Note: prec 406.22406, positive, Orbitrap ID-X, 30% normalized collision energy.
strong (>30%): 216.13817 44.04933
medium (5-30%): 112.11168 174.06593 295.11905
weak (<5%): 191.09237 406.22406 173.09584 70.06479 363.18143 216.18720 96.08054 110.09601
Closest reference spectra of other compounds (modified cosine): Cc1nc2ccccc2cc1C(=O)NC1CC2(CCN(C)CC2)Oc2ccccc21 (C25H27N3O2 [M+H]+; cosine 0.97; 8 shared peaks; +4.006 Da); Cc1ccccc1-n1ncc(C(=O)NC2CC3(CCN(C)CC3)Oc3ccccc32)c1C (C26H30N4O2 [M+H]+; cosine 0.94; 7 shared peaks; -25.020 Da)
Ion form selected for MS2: [M+H]+
Candidate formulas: C14H29FN9O2P (+0.5 ppm), C23H27N5O2 (+0.8 ppm), C17H33Cl2N7 (-1.6 ppm), C22H31NO6 (+4.1 ppm); 34 CHNOPSFCl formulas within 5 ppm
Chemical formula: C23H27N5O2
Proposed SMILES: Cc1cc(C(=O)NC2CC3(CCN(C)CC3)Oc3ccccc32)c2c(C)[nH]nc2n1
